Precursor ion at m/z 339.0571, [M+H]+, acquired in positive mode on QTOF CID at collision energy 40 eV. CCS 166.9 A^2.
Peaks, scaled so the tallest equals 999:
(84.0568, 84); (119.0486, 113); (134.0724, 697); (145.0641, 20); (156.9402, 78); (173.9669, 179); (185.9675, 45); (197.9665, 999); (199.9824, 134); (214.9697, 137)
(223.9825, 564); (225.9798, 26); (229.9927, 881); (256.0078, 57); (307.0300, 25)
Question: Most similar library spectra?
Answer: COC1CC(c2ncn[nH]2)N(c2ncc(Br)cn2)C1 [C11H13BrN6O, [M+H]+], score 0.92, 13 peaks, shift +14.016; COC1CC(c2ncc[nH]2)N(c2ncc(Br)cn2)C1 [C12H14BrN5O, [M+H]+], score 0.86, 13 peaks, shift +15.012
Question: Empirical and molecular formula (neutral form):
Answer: C12H15BrN6O
Question: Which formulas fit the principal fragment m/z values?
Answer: 229.9927 C7H9BrN3O+, 197.9665 C6H5BrN3+, 134.0724 C7H8N3+
Question: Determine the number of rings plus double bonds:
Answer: 8
Question: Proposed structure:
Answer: COC1CC(c2nc(C)n[nH]2)N(c2ncc(Br)cn2)C1
Question: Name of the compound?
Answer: 5-bromo-2-[(2S,4R)-4-methoxy-2-(3-methyl-1H-1,2,4-triazol-5-yl)pyrrolidin-1-yl]pyrimidine
